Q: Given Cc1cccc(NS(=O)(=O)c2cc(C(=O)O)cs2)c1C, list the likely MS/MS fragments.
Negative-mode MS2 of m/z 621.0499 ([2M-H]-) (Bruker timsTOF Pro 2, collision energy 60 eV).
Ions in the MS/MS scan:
120.081 : 1000
184.044 : 127
80.980 : 91
184.054 : 36
Collision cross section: 229.7
